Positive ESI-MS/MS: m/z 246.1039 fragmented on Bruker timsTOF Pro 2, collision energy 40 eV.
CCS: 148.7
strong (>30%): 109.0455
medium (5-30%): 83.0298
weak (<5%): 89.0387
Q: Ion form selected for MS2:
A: [M+H]+
Q: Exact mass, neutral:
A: 245.0964
Q: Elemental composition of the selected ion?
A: C13H13FN3O+
Q: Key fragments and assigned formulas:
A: 109.0455 C7H6F+
Q: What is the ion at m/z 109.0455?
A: C7H6F+
Q: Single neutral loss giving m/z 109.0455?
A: C6H7N3O
Q: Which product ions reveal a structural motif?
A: 109.0455 = fluorobenzyl
Q: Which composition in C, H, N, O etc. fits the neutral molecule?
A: C13H12FN3O
Q: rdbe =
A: 9
Q: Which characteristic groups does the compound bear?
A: amide; benzene ring; aryl fluoride
Q: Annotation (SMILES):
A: CN(Cc1ccccc1F)C(=O)c1cnccn1
